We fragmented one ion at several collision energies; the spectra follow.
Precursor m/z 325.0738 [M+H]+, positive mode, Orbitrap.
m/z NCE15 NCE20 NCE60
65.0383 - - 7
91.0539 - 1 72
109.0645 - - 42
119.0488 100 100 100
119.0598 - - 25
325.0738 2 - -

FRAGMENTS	119.0488 C8H7O+; 109.0645 C7H9O+; 91.0539 C7H7+
FORMULA	C18H13ClN2O2
NAME	6-chloro-3-phenyl-4-pyridazinyl 4-methylbenzoate
SMILES	Cc1ccc(C(=O)Oc2cc(Cl)nnc2-c2ccccc2)cc1
